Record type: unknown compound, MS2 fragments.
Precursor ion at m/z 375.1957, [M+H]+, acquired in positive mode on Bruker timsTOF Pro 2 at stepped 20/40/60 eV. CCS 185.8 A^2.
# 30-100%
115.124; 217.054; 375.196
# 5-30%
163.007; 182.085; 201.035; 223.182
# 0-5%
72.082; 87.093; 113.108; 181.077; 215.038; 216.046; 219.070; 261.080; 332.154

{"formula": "C20H27ClN4O", "smiles": "CCN1CCN(C(=O)CC2CCN(c3c(Cl)cccc3C#N)CC2)CC1"}
